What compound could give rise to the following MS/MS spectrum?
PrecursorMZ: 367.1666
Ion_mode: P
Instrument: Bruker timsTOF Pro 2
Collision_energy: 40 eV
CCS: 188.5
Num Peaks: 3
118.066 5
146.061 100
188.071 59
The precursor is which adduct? [M+H]+
What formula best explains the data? C21H22N2O4
Which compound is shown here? methyl (2S)-2-[(1-acetyl-2,3-dihydro-1H-indol-5-yl)formamido]-3-phenylpropanoate
Elucidated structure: COC(=O)C(Cc1ccccc1)NC(=O)c1ccc2c(c1)CCN2C(C)=O
